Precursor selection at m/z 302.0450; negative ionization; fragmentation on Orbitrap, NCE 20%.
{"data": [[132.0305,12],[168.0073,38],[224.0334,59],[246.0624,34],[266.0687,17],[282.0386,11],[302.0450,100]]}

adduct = [M-H]-
formula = C10H11ClFN5O3
precursor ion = C10H10ClFN5O3-
smiles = Nc1nc(Cl)nc2c1ncn2C1OC(CO)C(O)C1F
name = Clofarabine
